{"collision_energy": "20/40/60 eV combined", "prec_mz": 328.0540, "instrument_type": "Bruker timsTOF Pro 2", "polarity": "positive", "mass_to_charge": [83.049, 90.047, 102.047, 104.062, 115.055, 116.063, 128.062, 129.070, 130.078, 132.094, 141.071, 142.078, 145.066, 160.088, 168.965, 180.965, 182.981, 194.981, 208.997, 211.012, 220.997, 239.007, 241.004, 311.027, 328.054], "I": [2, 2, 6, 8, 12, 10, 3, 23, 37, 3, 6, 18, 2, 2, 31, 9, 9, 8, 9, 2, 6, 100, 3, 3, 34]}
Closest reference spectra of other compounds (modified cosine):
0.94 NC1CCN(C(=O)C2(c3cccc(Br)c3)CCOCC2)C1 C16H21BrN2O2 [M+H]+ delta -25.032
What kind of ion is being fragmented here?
[M+H]+
Monoisotopic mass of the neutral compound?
327.0470
Molecular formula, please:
C14H18BrNO3
Formula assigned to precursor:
C14H19BrNO3+
Formula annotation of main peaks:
239.007 C11H12BrO+, 168.965 C7H6Br+, 130.078 C10H10+
Notes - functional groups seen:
amide, alcohol, benzene ring, aryl bromide
Which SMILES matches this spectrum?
C1(C(=O)NCCO)(c2cccc(Br)c2)CCOCC1
